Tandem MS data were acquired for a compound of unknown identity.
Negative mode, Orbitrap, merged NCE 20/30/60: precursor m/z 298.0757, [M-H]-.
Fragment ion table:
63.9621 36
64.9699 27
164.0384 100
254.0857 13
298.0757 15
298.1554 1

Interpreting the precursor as [M-H]- gives M = 298.0757 + 1.0073, i.e. 299.0830 Da.
Within 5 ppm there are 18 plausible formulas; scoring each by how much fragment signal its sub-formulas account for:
C13H17NO5S +0.8 ppm, 100%
C10H18FNO6S -3.0 ppm, 100%
C8H18ClN5O3S +3.6 ppm, 100%
Candidate C13H17NO5S preferred (+0.8 ppm, RDBE 6); candidates such as C10H18FNO6S achieve the same coverage only with more heteroatom kinds.
Peak-by-peak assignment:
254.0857 C12H16NO3S-, loss of carbon dioxide (CO2)
164.0384 C5H10NO3S-, loss of C8H6O2
64.9699 HO2S-, loss of C13H15NO3
63.9621 O2S-, loss of C13H16NO3
Fragment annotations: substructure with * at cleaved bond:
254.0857 *c1cccc(S(=O)(=O)N2CCOC(C)C2)c1C
164.0384 *S(=O)(=O)N1CCOC(C)C1
Confirmed: O=C(O)c1cccc(S(=O)(=O)N2CCOC(C)C2)c1C (C13H17NO5S).
